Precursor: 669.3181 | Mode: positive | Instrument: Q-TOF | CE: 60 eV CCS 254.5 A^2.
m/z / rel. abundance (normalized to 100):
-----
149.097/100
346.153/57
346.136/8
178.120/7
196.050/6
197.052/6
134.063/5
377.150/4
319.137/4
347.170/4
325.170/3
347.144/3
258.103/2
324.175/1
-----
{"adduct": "[2M+Na]+", "formula": "C19H21N3O2", "precursor_ion": "C38H42N6NaO4+", "rdbe": "11", "smiles": "COc1c(C)cc(CN(C)c2nc3ccccc3c(=O)[nH]2)cc1C"}
